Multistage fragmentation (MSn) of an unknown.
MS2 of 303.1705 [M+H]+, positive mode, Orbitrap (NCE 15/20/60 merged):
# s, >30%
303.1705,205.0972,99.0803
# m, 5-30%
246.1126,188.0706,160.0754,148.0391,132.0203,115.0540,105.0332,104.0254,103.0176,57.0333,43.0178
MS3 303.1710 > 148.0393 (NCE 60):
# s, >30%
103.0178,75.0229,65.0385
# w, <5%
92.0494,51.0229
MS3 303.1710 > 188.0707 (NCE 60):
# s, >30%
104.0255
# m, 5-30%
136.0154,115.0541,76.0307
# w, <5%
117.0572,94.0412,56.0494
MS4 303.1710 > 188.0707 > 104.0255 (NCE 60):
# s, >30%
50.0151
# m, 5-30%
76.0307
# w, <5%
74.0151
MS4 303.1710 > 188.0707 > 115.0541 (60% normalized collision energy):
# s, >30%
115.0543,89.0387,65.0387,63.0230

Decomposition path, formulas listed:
C17H23N2O3+ -(C9H17NO)-> C8H6NO2+
C17H23N2O3+ -(C6H13NO)-> C11H10NO2+ -(C4H6NO)-> C7H4O+
formula	C17H22N2O3
smiles	CC1(NC(=O)c2ccc(C(=O)NC3CC3)cc2)CCCOC1
name	N1-cyclopropyl-N4-(3-methyloxan-3-yl)benzene-1,4-dicarboxamide
